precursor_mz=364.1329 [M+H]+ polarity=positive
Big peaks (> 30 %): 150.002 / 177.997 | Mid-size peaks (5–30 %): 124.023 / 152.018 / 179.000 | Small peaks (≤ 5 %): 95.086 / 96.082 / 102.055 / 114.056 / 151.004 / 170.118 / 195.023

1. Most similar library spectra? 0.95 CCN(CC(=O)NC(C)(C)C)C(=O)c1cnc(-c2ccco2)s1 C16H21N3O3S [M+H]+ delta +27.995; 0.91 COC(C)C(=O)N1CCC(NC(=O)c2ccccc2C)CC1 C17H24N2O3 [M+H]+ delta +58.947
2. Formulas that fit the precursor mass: C17H21N3O4S (+1.0 ppm), C13H24ClF2NO6 (-1.1 ppm), C13H23ClN5O3P (+8.0 ppm), C20H23ClFNS (+8.9 ppm); 91 CHNOPSFCl formulas within 10 ppm
3. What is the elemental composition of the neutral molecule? C17H21N3O4S
4. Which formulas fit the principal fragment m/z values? 177.997 C8H4NO2S+; 152.018 C7H6NOS+; 150.002 C7H4NOS+
5. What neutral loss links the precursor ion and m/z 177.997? C9H18N2O2
6. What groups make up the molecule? amide, methoxy, carbamate, piperidine, furan, thiazole
7. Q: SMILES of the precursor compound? c1nc(-c2ccco2)sc1C(=O)NC(C)C1CCN(C(=O)OC)CC1
8. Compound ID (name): methyl 4-(1-{[2-(furan-2-yl)-1,3-thiazol-5-yl]formamido}ethyl)piperidine-1-carboxylate
9. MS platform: Bruker timsTOF Pro 2
10. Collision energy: 40 eV
11. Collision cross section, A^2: 184.9
